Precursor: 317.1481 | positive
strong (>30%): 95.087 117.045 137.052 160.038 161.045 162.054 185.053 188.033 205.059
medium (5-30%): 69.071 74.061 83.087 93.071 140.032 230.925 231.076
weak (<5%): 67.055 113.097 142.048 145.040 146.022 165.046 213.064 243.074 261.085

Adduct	[M+H]+
Formula	C15H19F3N2O2
Fragments	188.033 C8H5F3NO+; 160.038 C7H5F3N+; 95.087 C7H11+
Groups	amide, pyridine, trifluoromethyl
Smiles	CC1(C)CC(NC(=O)Cc2cnccc2C(F)(F)F)CCO1
Instrument	Bruker timsTOF Pro 2
Collision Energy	40 eV
Ccs	179.4
